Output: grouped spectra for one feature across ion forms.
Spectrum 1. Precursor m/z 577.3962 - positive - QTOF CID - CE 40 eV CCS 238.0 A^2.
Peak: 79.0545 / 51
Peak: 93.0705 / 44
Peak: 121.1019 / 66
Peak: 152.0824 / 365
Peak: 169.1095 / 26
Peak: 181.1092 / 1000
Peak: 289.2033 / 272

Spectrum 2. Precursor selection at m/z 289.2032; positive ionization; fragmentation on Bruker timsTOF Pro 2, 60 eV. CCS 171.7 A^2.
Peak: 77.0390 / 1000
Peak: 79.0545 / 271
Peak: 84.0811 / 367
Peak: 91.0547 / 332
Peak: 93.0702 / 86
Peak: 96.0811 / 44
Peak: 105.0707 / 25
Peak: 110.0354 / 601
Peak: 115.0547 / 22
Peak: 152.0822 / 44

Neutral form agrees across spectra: 288.1945 from 577.3962 as [2M+H]+, 288.1959 from 289.2032 as [M+H]+.
formula: C16H24N4O
fragments: from the [M+H]+ precursor, 110.0354 C4H4N3O+, 91.0547 C7H7+, 84.0811 C5H10N+, 79.0545 C6H7+, 77.0390 C6H5+
smiles: C1(C2C(C3CC3)CN2C(=O)c2nnn(C(C)C)c2C)CC1
